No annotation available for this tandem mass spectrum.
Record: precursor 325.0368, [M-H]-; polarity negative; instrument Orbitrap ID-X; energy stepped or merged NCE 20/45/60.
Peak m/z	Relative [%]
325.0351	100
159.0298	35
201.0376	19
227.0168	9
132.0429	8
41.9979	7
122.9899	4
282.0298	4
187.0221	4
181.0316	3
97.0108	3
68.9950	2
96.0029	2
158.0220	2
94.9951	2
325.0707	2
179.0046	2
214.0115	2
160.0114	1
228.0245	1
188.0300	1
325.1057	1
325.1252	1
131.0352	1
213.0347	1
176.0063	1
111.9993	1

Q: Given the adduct [M-H]-, what is the neutral mass? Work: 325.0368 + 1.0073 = 326.0441 Da.
50 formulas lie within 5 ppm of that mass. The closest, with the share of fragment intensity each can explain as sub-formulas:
C10H7F5N4O3 +0.8 ppm, 90%
C11H11F4N2O3P -0.8 ppm, 89%
C10H10N6O5S +2.3 ppm, 82%
C13H9F3N4OS -2.6 ppm, 100%
C14H10F3N2O2P +2.7 ppm, 79%
Fragment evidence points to C13H9F3N4OS; deviation -2.6 ppm, 10 rings plus double bonds.
Candidate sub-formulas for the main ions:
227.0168 C8H2F3N4O-, loss of C5H6S
132.0429 C6H4N4-, loss of C7H4F3OS
122.9899 C6H3OS-, loss of C7H5F3N4
41.9979 CNO-, loss of C12H8F3N3S; cyanate
Explained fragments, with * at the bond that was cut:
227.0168 *C(=O)Nc1cnc2cc(C(F)(F)F)nn2c1
132.0429 *Nc1cnc2cc(*)nn2c1
122.9899 *C(=O)Cc1cccs1
Note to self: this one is c1(CC(=O)Nc2cnc3cc(C(F)(F)F)nn3c2)cccs1, C13H9F3N4OS.
